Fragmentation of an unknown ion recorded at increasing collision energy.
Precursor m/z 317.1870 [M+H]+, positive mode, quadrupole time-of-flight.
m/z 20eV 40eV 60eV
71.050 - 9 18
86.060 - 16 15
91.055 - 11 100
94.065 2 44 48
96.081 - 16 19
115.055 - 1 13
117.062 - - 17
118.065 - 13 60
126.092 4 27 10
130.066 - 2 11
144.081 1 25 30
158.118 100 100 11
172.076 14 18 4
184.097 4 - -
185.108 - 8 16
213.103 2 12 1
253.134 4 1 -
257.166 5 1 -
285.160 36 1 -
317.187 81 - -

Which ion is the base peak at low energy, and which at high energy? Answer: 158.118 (C8H16NO2+) and 91.055 (C7H7+), respectively.
1. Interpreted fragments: 285.160 C17H21N2O2+; 213.103 C13H13N2O+; 185.108 C12H13N2+; 172.076 C11H10NO+; 158.118 C8H16NO2+; 144.081 C10H10N+; 130.066 C9H8N+; 126.092 C7H12NO+
2. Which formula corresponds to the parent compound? C18H24N2O3
3. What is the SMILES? COCC1CC(OC)CN1Cc1cc(-c2ccc(C)cc2)no1
